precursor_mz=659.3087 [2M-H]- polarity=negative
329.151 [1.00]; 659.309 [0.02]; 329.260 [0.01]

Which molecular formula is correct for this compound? C18H22N2O4. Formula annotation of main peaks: 329.151 C18H21N2O4-. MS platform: Bruker timsTOF Pro 2. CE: 20 eV. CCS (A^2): 244.0.
